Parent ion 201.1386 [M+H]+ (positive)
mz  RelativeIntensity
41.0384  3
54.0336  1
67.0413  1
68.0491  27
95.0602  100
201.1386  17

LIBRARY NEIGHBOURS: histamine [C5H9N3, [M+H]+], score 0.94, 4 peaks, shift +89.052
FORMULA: C13H16N2
CLASS: Benzenoids > Benzene and substituted derivatives > Xylenes
SMILES: Cc1cccc(C(C)c2cnc[nH]2)c1C
INSTRUMENT: Orbitrap ID-X
COLLISION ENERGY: stepped or merged NCE 15/20/30/60
